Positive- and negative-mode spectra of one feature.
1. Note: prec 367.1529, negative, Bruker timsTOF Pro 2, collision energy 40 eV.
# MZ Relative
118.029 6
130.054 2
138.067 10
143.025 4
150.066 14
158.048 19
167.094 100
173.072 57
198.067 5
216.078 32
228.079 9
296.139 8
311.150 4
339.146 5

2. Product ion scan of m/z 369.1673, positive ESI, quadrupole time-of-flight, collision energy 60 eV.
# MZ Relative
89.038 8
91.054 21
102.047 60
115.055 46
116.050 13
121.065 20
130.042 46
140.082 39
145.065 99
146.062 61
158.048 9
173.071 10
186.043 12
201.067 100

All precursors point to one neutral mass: 368.1602 from 367.1529 as [M-H]-, 368.1600 from 369.1673 as [M+H]+.
FORMULA	C18H20N6O3
FRAGMENTS	from the [M+H]+ precursor, 201.067 C11H9N2O2+, 173.071 C10H9N2O+, 140.082 C6H10N3O+, 130.042 C7H4N3+, 91.054 C7H7+
SMILES	[nH]1nc(-c2cccc(OC)c2)cc1C(=O)N1CCCC(c2nc(=O)[nH][nH]2)C1
